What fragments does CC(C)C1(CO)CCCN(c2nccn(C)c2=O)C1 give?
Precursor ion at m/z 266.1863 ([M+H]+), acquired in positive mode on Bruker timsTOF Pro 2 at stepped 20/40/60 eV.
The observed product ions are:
- short (below 5%): 79.054 [C6H7+]	83.060 [C4H7N2+]	150.067 [C7H8N3O+]	176.082 [C9H10N3O+]	206.129 [C11H16N3O+]
- medium (5-30%): 81.070 [C6H9+]	111.055 [C5H7N2O+]	123.117 [C9H15+]	126.067 [C5H8N3O+]	138.067 [C6H8N3O+]	152.082 [C7H10N3O+]	164.082 [C8H10N3O+]	178.098 [C9H12N3O+]	192.113 [C10H14N3O+]	248.176 [C14H22N3O+]
- tall (above 30% of base peak): 266.187 [C14H24N3O2+]
CCS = 159.2
